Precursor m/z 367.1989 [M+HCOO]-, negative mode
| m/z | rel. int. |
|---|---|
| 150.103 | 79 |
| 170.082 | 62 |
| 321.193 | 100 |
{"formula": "C16H26N4O3", "neutral_losses": "CH2O2 (formic acid from the adduct) to 321.193", "groups": "alcohol, urea, pyrimidine", "smiles": "CC(C)(C)c1ncc(NC(=O)NCC2(CCO)CCOC2)cn1", "instrument": "Bruker timsTOF Pro 2", "collision_energy": "20 eV", "ccs": "275.7"}
